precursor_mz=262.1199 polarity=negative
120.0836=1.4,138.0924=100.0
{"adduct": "[M-H]-", "candidate_formulas": "C13H17N3O3 (+0.7 ppm), C11H19F2N3S (+1.5 ppm), C8H18ClN7O (+4.0 ppm), C12H22ClNO3 (-6.3 ppm); 12 CHNOPSFCl formulas within 10 ppm", "formula": "C13H17N3O3", "fragments": "138.0924 C8H12NO-", "name": "2-(3-{bicyclo[4.1.0]heptane-7-amido}-1H-pyrazol-1-yl)acetic acid", "smiles": "O=C(O)Cn1ccc(NC(=O)C2C3CCCCC32)n1", "instrument": "Bruker timsTOF Pro 2", "collision_energy": "60 eV", "ccs": "167.0"}
